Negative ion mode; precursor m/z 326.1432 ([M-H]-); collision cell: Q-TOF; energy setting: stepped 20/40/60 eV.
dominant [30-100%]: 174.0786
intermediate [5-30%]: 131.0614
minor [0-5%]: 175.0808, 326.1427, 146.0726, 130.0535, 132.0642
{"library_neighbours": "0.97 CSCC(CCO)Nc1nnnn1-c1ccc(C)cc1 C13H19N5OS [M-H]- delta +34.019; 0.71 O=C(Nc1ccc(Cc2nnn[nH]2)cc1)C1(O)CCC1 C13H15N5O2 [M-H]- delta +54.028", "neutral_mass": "327.1495", "candidate_formulas": "C17H18FN5O (+2.9 ppm), C17H26FNS2 (+4.3 ppm), C11H23ClFN5O3 (+9.6 ppm); 34 CHNOPSFCl formulas within 10 ppm", "formula": "C17H18FN5O", "fragments": "174.0786 C8H8N5-", "smiles": "COC(CNc1nnnn1-c1ccc(C)cc1)c1ccc(F)cc1"}
